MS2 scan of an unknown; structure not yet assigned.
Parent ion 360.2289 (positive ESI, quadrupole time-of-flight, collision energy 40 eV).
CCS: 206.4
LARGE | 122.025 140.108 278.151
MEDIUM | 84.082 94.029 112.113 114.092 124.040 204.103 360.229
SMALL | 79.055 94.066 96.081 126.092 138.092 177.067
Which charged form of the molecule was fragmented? [M+H]+. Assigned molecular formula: C20H29N3O3. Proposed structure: O=C(NCC1CN(C2CC2)CCO1)c1ccnc(OC2CCCCC2)c1.
